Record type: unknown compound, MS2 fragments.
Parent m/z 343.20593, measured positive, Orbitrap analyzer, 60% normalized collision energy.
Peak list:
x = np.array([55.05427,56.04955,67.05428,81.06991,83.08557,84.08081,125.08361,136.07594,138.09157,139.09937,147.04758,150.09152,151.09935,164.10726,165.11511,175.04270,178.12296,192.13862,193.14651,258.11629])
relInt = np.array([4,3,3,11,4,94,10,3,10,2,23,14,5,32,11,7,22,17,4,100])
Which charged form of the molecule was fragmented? [M+H]+
Predicted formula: C17H30N2O3S
Inferred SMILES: O=C(CC1CCCS(=O)(=O)C1)N1CCCC1CN1CCCCC1
